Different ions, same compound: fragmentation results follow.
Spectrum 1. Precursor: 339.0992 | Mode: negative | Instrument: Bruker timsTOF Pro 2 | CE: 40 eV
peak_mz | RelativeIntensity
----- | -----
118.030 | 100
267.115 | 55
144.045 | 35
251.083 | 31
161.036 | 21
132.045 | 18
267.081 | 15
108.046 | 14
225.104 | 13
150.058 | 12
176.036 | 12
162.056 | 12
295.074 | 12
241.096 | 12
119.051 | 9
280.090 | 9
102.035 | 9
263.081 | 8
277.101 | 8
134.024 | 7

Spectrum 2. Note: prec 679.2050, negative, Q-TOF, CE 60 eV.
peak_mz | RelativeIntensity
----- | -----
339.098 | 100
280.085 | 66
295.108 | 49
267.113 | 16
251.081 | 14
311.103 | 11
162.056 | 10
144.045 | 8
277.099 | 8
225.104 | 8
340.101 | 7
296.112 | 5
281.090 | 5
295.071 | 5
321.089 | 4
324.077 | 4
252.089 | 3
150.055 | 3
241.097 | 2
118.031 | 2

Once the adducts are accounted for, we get 340.1065 from 339.0992 as [M-H]-, 340.1061 from 679.2050 as [2M-H]-.
{"formula": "C18H16N2O5", "fragments": "from the [M-H]- precursor, 267.115 C16H15N2O2-; 251.083 C15H11N2O2-; 161.036 C8H5N2O2-; 144.045 C9H6NO-; 118.030 C7H4NO-", "smiles": "c1cc(CNC(=O)c2cccc3c2OC(C)C(=O)N3)cc(C(=O)O)c1"}
